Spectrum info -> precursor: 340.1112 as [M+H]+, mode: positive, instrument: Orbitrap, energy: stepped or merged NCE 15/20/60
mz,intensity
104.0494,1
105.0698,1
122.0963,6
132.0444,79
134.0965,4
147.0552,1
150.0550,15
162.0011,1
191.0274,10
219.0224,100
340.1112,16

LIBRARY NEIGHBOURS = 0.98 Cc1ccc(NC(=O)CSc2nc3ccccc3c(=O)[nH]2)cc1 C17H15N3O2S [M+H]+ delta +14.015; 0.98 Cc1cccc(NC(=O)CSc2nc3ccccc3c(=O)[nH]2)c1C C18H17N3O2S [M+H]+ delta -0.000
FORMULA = C18H17N3O2S
SMILES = Cc1cccc(C)c1NC(=O)CSc1nc(=O)c2ccccc2[nH]1
